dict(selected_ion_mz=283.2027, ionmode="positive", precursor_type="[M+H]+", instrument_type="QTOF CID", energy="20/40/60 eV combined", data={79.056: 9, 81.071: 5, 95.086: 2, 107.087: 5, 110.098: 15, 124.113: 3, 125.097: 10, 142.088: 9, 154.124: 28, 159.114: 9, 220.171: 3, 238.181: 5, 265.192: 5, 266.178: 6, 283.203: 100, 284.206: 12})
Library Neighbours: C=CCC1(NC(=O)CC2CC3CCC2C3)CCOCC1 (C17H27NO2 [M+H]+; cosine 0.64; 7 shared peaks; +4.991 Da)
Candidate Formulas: C12H27FN2O4 (-0.2 ppm), C8H26N8OS (+1.4 ppm), C15H26N2O3 (+3.8 ppm), C15H26F4 (-5.8 ppm); 10 CHNOPSFCl formulas within 10 ppm
Formula: C15H26N2O3
Fragments: 154.124 C9H16NO+; 125.097 C8H13O+; 110.098 C7H12N+
Groups: amide, secondary amine
Smiles: NC(=O)C1(CNC2CCOC23CCCC3)CCOCC1
